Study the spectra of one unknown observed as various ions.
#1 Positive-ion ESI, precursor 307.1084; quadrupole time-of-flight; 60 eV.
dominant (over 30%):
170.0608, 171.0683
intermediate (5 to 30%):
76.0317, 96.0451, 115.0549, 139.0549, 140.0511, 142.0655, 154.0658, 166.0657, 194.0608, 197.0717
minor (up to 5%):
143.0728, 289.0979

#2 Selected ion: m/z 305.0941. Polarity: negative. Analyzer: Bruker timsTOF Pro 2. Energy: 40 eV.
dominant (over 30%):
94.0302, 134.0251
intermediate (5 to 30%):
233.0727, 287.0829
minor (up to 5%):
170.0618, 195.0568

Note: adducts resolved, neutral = 306.1011 from 307.1084 as [M+H]+; 306.1014 from 305.0941 as [M-H]-.
{"formula": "C18H14N2O3", "fragments": "from the [M-H]- precursor, 287.0829 C18H11N2O2-, 134.0251 C7H4NO2-, 94.0302 C5H4NO-", "smiles": "O=C(Nc1ccccc1O)c1cccc(Oc2ccncc2)c1"}
